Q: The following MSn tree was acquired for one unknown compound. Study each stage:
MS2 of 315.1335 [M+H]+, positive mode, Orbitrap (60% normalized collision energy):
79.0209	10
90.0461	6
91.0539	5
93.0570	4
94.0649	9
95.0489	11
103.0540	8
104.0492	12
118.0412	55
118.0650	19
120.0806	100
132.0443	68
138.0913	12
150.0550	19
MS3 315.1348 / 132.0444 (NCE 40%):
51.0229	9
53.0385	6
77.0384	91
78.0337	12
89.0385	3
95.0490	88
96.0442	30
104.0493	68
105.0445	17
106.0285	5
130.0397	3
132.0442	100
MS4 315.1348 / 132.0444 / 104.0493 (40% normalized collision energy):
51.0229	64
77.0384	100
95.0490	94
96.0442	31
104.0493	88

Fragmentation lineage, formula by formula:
C17H19N2O4+, minus C9H13NO3 gives C8H6NO+, minus CO gives C7H6N+
{"formula": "C17H18N2O4", "class": "Phenylacetamides", "smiles": "c1cccc(N(CCO)C(=O)Cc2ccc(C(=O)NO)cc2)c1", "name": "HPOB"}
